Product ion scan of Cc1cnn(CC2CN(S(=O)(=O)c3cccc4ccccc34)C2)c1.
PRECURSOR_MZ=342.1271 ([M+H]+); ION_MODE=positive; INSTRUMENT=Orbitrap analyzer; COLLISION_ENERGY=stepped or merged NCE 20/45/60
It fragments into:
MINOR: m/z 68.0492 [C4H6N+] 94.0648 [C6H8N+]
MODERATE: m/z 122.0836 [C7H10N2+] 155.0601 145.0646 95.0601 [C5H7N2+]
MAJOR: m/z 342.1265 [C18H20N3O2S+] 121.0757 [C7H9N2+]
